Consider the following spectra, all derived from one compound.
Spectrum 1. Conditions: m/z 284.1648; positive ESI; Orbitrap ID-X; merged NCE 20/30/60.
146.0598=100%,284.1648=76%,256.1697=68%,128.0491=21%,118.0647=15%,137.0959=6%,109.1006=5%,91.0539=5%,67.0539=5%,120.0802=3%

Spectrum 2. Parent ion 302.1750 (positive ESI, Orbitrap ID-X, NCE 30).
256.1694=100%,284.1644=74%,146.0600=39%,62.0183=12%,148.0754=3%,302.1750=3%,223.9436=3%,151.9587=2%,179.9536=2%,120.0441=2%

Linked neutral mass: 301.1681 from 284.1648 as [M+H-H2O]+; 301.1677 from 302.1750 as [M+H]+
formula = C18H23NO3
fragments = from the [M+H-H2O]+ precursor, 256.1697 C17H22NO+; 146.0598 C9H8NO+; 137.0959 C9H13O+; 128.0491 C9H6N+; 118.0647 C8H8N+
name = 3-(2,3-dihydro-1H-indol-1-ylcarbonyl)-1,2,2-trimethylcyclopentanecarboxylic acid
smiles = CC1(C(=O)O)CCC(C(=O)N2CCc3ccccc32)C1(C)C
